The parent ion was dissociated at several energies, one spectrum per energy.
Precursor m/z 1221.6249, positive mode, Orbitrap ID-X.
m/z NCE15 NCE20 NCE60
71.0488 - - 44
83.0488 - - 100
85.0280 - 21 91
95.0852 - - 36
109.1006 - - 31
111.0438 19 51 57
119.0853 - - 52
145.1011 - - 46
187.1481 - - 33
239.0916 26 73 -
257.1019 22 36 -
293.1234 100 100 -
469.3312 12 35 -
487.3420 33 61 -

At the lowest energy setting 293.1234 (C12H21O8+) is the base peak; at the highest, 83.0488 (C5H7O+) is.
1. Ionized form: [M+H]+
2. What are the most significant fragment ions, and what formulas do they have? 293.1234 C12H21O8+, 257.1019 C12H17O6+, 239.0916 C12H15O5+, 111.0438 C6H7O2+, 85.0280 C4H5O2+, 83.0488 C5H7O+, 71.0488 C4H7O+
3. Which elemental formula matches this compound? C59H96O26
4. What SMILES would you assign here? CC1OC(OC2C(O)COC(OC3C(C)OC(OC4C(OC(=O)C56CCC(C)(C)CC5C5=CCC7C8(C)CC(O)C(OC9OC(C)C(O)C(O)C9O)C(C)(CO)C8CCC7(C)C5(C)CC6O)OC(C)C(O)C4O)C(O)C3O)C2O)C(O)C(O)C1O
5. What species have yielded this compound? Bellis perennis, Aster bellidiastrum
